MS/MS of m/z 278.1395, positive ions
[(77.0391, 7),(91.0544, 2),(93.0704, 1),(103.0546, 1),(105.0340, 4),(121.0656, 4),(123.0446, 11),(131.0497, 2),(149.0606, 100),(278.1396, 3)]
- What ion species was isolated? [M+H]+
- Candidate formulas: C8H19N7O2S (+0.5 ppm), C16H15N5 (-1.9 ppm), C15H19NO4 (+2.9 ppm); 16 CHNOPSFCl formulas within 10 ppm
- What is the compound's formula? C15H19NO4
- Major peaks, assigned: 149.0606 C9H9O2+, 123.0446 C7H7O2+, 121.0656 C8H9O+, 105.0340 C7H5O+, 77.0391 C6H5+
- Which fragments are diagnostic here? 77.0391 = phenyl
- Write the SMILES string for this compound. CN(Cc1ccc2c(c1)OCCO2)CC1(C(=O)O)CC1
- Instrument: Bruker timsTOF Pro 2
- Energy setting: 20/40/60 eV combined
- Collision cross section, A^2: 164.3
